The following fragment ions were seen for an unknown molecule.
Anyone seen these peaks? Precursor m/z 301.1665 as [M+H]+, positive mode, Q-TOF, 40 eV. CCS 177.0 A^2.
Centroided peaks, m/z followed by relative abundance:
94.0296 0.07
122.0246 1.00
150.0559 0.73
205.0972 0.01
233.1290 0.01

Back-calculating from [M+H]+, 301.1665 - 1.0073 yields a neutral mass of 300.1592 Da.
25 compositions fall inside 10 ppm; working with C16H20N4O2 (+2.0 ppm; RDBE 9).
Can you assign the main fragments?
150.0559 C8H8NO2+, loss of C8H13N3
122.0246 C6H4NO2+, loss of C10H17N3
94.0296 C5H4NO+, loss of C11H17N3O
Candidate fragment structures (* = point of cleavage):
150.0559 *C(=O)c1ccc(OCC)nc1
122.0246 *Oc1ccc(C(*)=O)cn1
94.0296 *Oc1ccc(*)cn1
It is 2-ethoxy-5-[3-(1H-imidazol-1-yl)piperidine-1-carbonyl]pyridine, C16H20N4O2; SMILES string CCOc1ccc(C(=O)N2CCCC(n3ccnc3)C2)cn1.
